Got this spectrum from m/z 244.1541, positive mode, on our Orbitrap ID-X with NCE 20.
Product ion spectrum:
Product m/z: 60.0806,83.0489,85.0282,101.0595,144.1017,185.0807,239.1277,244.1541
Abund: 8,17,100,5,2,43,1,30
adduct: [M]+
neutral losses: C3H9N (trimethylamine) to 185.0807
formula: C12H22NO4+
smiles: CC(=CC)C(=O)OC(CC(=O)O)C[N+](C)(C)C
name: Tigloyl-L-carnitine (chloride)
